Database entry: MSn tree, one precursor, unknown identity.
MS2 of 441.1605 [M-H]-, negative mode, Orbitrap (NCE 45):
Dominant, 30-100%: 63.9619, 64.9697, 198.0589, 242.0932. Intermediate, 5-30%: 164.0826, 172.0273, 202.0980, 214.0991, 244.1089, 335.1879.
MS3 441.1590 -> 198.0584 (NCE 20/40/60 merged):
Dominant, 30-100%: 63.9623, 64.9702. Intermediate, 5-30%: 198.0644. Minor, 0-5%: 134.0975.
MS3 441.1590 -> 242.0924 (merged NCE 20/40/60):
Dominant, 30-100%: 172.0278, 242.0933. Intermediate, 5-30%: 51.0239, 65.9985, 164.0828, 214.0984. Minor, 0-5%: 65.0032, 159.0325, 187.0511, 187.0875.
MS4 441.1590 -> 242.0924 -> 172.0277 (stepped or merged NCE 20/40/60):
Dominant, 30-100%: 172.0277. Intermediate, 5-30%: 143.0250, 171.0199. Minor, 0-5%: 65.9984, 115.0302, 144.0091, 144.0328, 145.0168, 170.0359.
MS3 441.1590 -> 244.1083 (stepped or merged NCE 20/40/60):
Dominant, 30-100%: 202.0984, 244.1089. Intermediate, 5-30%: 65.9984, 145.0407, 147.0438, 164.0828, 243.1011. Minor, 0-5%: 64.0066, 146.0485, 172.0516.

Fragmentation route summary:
C22H25N4O4S- -(C13H13N3O2)-> C9H12NO2S-
C22H25N4O4S- -(C9H13NO2S)-> C13H12N3O2- -(C4H8N)-> C9H4N2O2-
C22H25N4O4S- -(C9H11NO2S)-> C13H14N3O2-
Q: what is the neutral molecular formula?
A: C22H26N4O4S
Q: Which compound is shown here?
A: 2-METHYL-N-(3-PHENYLPROPYL)-5-[4-(PYRROLIDINE-1-CARBONYL)-1H-PYRAZOL-5-YL]FURAN-3-SULFONAMIDE
Q: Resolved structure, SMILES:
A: Cc1oc(-c2[nH]ncc2C(=O)N2CCCC2)cc1S(=O)(=O)NCCCc1ccccc1
